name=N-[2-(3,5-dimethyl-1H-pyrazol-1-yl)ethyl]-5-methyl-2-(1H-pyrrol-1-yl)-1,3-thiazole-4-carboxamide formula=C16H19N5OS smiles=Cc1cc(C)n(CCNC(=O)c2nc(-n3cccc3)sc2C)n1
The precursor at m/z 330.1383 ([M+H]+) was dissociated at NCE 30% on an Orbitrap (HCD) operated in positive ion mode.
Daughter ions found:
strong (>30%): 234.071 [C11H12N3OS+] 191.028 [C9H7N2OS+] 245.048
medium (5-30%): 166.098 [C8H12N3O+] 107.049
weak (<5%): 90.037 86.096 117.069 163.032 123.091
